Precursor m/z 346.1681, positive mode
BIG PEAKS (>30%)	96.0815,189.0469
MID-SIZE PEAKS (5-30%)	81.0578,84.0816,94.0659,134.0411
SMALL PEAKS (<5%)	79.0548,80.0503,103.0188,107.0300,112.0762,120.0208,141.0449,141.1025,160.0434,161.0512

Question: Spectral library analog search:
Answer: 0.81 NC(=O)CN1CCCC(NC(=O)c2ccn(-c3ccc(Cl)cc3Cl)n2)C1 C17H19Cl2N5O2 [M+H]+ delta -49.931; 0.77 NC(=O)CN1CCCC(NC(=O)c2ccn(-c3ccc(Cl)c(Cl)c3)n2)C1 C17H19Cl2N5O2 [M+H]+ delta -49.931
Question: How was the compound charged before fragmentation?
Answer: [M+H]+
Question: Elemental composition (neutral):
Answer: C17H20FN5O2
Question: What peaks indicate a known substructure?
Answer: 84.0816 = tetrahydropyridinium (piperidine type)
Question: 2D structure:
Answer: NC(=O)CN1CCCC(NC(=O)c2ccn(-c3ccc(F)cc3)n2)C1
Question: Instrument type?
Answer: Bruker timsTOF Pro 2
Question: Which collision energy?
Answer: 60 eV
Question: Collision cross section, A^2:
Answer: 188.2
